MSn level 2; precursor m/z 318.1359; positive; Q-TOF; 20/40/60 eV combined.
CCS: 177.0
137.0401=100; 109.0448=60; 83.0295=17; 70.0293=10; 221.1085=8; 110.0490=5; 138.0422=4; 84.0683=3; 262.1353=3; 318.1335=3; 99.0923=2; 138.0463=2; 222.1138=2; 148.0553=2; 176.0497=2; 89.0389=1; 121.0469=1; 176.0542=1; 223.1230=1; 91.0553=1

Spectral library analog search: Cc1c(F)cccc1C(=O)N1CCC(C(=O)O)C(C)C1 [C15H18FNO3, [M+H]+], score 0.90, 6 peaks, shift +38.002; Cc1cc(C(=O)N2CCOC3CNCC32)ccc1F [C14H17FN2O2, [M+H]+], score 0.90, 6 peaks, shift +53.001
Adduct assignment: [M+H]+
Formulas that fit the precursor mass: C15H16FN5O2 (-0.6 ppm), C7H18ClF2N9O (-1.5 ppm), C10H19N7O3S (+5.1 ppm), C15H19N5OS (-7.6 ppm), C9H18F3N5O4 (-7.8 ppm); 41 CHNOPSFCl formulas within 10 ppm
State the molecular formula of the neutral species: C15H16FN5O2
Which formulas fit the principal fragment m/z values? 137.0401 C8H6FO+, 109.0448 C7H6F+, 70.0293 C3H4NO+
Functional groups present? amide, benzene ring, piperazine, aryl fluoride
Elucidated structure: Cc1ccc(C(=O)N2CCN(C(=O)c3c[nH]nn3)CC2)cc1F
Name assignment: 1-(3-fluoro-4-methylbenzoyl)-4-(1H-1,2,3-triazole-4-carbonyl)piperazine
